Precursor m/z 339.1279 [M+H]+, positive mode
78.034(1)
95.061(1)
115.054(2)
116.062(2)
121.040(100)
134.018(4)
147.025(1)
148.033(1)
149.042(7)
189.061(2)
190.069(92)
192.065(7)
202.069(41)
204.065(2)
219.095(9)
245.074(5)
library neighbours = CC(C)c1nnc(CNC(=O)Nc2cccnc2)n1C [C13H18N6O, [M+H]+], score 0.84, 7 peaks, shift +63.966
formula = C18H18N4OS
precursor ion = C18H19N4OS+
smiles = Cc1sc(CCNC(=O)Nc2cccnc2)nc1-c1ccccc1
instrument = Bruker timsTOF Pro 2
collision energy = 40 eV
ccs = 181.8
